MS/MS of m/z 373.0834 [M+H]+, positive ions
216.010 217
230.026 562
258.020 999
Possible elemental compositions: C16H15F3N2O3S (+1.5 ppm), C26H12O3 (-6.8 ppm), C15H21N2O3PS2 (+8.1 ppm), C10H16Cl2F2N8O (-8.3 ppm); 169 CHNOPSFCl formulas within 10 ppm
Give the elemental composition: C16H15F3N2O3S
What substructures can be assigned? carboxylic acid; amide; benzene ring; pyrrolidine; thiazole; trifluoromethyl
Enter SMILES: O=C(O)C1CCCN1C(=O)CCc1nc2cc(C(F)(F)F)ccc2s1
Instrument: Bruker timsTOF Pro 2
CE: 40 eV
CCS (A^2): 181.3
